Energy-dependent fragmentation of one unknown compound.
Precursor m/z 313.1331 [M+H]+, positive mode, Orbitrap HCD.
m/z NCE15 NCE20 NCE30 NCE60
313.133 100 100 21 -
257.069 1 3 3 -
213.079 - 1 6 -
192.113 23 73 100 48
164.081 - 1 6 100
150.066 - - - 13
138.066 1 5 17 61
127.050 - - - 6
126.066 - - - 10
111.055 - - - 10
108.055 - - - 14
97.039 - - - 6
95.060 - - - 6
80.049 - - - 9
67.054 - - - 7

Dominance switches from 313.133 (C13H21N4O3S+) to 164.081 (C8H10N3O+) across the collision energy range.
{"fragments": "192.113 C10H14N3O+, 164.081 C8H10N3O+, 150.066 C7H8N3O+, 138.066 C6H8N3O+, 108.055 C5H6N3+", "formula": "C13H20N4O3S", "smiles": "COc1nccnc1N1CCCC(NS(=O)(=O)C2CC2)C1", "name": "N-[1-(3-methoxypyrazin-2-yl)piperidin-3-yl]cyclopropanesulfonamide"}
